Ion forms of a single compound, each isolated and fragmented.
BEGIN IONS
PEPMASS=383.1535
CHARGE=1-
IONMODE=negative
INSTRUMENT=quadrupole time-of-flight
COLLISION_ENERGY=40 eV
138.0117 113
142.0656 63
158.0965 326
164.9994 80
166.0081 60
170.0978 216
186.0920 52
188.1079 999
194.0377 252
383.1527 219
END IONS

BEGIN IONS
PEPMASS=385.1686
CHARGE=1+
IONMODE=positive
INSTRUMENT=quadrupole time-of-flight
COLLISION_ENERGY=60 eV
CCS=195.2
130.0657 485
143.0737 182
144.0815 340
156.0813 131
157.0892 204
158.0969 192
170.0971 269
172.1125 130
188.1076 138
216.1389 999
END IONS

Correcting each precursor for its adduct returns 384.1608 from 383.1535 as [M-H]-, 384.1613 from 385.1686 as [M+H]+.
Q: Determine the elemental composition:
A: C22H25ClN2O2
Q: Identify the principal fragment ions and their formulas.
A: from the [M+H]+ precursor, 216.1389 C14H18NO+, 170.0971 C12H12N+, 157.0892 C11H11N+, 144.0815 C10H10N+, 130.0657 C9H8N+
Q: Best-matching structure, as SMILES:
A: CC(C(=O)NCc1ccc(Cl)cc1)N1CC2(CCOCC2)c2ccccc21
Q: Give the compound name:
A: N-[(4-chlorophenyl)methyl]-2-{1,2-dihydrospiro[indole-3,4'-oxan]-1-yl}propanamide
